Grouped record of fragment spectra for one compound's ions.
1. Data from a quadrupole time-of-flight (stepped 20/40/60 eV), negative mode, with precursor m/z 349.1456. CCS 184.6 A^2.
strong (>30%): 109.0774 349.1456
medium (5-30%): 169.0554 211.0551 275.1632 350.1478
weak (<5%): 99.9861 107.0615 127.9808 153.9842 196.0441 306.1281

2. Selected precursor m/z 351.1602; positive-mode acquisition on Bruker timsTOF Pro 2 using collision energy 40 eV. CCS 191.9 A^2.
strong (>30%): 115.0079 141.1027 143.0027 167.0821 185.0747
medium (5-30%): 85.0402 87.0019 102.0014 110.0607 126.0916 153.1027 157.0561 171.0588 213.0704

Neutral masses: 350.1529 from 349.1456 as [M-H]-, 350.1529 from 351.1602 as [M+H]+.
Deduce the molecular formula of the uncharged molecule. C15H22N6O2S. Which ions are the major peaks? from the [M+H]+ precursor, 185.0747 C8H13N2OS+; 167.0821 C8H11N2O2+; 143.0027 C3H3N4OS+; 141.1027 C7H13N2O+; 115.0079 C2H3N4S+. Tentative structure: CC(C)(C)c1cc(NC(=O)CSc2nnnn2C2CCCC2)on1. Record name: N-(3-tert-butyl-1,2-oxazol-5-yl)-2-[(1-cyclopentyl-1H-1,2,3,4-tetrazol-5-yl)sulfanyl]acetamide.
